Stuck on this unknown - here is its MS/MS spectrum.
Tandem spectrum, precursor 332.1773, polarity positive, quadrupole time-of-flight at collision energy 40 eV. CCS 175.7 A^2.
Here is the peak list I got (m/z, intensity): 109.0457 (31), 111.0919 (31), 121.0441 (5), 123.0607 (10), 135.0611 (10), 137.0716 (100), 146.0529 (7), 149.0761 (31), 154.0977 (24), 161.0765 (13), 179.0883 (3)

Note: [M+H]+ assumed; M = 332.1773 - 1.0073 = 331.1700 Da.
Taking C18H22FN3O2 from the 35 candidates at 10 ppm (+1.3 ppm error, RDBE 9).
Annotated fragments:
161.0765 C11H10F+, loss of C7H13N3O2
154.0977 C7H12N3O+, loss of C11H11FO
149.0761 C10H10F+, loss of C8H13N3O2
111.0919 C6H11N2+, loss of C12H12FNO2
109.0457 C7H6F+, loss of C11H17N3O2; fluorobenzyl
Parts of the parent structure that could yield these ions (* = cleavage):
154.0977 *NC(=O)c1c(C)nn(C)c1C
111.0919 *c1c(C)nn(C)c1C
Taken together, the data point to Cc1nn(C)c(C)c1C(=O)NC1(c2cccc(F)c2)CCOCC1 (C18H22FN3O2).
